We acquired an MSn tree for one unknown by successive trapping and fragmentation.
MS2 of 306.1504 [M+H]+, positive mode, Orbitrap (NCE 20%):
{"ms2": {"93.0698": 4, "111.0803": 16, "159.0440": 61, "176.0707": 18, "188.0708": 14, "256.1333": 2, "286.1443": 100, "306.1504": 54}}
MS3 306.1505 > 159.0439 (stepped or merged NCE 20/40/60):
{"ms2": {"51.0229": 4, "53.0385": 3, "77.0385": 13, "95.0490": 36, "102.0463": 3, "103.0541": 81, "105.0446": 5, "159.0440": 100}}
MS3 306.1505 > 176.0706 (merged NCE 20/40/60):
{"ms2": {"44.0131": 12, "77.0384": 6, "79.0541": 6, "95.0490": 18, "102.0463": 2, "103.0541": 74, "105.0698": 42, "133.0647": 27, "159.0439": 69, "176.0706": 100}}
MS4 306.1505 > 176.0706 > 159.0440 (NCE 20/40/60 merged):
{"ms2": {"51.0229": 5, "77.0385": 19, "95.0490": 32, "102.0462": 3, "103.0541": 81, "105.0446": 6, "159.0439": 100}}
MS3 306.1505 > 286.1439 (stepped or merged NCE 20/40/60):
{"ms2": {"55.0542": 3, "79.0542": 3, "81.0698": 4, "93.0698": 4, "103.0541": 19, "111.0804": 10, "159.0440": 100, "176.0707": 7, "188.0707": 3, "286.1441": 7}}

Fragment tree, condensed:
C17H21FNO3+ -(C7H14FNO)-> C10H7O2+
C17H21FNO3+ -(C7H11FO)-> C10H10NO2+ -(H3N)-> C10H7O2+
C17H21FNO3+ -(FH)-> C17H20NO3+
1. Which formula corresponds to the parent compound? C17H20FNO3
2. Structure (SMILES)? O=C(NCC1(CF)CCOCC1)c1cc2c(C)cccc2o1
